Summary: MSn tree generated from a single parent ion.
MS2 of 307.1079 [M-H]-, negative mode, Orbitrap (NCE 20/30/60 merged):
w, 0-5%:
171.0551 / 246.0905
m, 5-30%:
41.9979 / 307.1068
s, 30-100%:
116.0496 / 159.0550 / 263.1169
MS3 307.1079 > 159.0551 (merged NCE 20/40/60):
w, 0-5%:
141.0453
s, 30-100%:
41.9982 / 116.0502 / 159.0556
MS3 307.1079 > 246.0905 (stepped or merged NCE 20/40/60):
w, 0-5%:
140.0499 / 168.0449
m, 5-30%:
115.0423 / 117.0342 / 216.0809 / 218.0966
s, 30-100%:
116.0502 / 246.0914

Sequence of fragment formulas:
C18H15N2O3- -(CH3NO2)-> C17H12NO-
{"formula": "C18H16N2O3", "smiles": "O=C(NC(Cc1ccccc1)C(=O)O)c1cc2ccccc2[nH]1"}
